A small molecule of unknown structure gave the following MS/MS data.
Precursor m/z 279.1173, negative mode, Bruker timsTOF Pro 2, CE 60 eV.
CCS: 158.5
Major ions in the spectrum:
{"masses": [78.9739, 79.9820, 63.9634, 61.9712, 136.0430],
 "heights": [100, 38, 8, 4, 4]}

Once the [M-H]- adduct is accounted for, M = 279.1173 + 1.0073 = 280.1246 Da.
25 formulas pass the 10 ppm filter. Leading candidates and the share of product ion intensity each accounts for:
C14H20N2O2S +0.1 ppm, 100%
C11H21FN2O3S -4.0 ppm, 100%
C15H21O3P +6.2 ppm, 92%
Result: C14H20N2O2S (+0.1 ppm, RDBE 6). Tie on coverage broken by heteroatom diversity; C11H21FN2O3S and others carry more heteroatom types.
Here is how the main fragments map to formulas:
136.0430 C4H10NO2S-, loss of C10H9N
79.9820 H2NO2S-, loss of C14H17N
78.9739 HNO2S-, loss of C14H18N
63.9634 O2S-, loss of C14H19N2
61.9712 NOS-, loss of C14H19NO
Here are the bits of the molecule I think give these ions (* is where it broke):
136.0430 *NS(=O)(=O)CCCC
79.9820 *NS(*)(=O)=O
78.9739 *NS(*)(=O)=O
Structure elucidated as CCCCS(=O)(=O)NCCc1c[nH]c2ccccc12; its formula is C14H20N2O2S.
